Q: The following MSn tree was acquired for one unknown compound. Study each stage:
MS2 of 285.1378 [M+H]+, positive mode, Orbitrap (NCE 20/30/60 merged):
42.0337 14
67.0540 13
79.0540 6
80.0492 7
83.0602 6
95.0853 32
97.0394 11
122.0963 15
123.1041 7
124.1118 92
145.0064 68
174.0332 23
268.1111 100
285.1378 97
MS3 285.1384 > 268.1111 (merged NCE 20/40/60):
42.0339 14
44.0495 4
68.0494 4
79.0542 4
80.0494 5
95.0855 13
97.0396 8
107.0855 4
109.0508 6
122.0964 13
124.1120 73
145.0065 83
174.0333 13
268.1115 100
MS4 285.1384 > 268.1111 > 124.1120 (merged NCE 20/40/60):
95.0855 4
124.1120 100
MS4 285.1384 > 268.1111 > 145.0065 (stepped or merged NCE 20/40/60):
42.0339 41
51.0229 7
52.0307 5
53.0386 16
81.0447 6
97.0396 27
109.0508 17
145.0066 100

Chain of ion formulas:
C12H21N4O2S+ -(H3N)-> C12H18N3O2S+ -(C4H4N2O2S)-> C8H14N+
C12H21N4O2S+ -(H3N)-> C12H18N3O2S+ -(C8H13N)-> C4H5N2O2S+
{"formula": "C12H20N4O2S", "smiles": "Cc1[nH]ncc1S(=O)(=O)N1CC2CCCC(N)C2C1"}
